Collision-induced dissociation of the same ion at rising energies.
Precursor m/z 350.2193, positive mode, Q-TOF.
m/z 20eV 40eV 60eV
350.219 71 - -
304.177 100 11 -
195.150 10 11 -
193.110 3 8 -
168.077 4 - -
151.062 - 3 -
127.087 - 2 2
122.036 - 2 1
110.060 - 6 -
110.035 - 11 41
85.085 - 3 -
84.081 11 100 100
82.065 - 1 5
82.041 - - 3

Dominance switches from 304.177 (C15H22N5O2+) to 84.081 (C5H10N+) across the collision energy range.
{"adduct": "[M+H]+", "fragments": "304.177 C15H22N5O2+; 195.150 C11H19N2O+; 110.035 C4H4N3O+; 84.081 C5H10N+", "formula": "C17H27N5O3", "smiles": "CCOC(=O)c1ncn(C2CCN(C(=O)NC3CCCC3)CC2)c1N"}
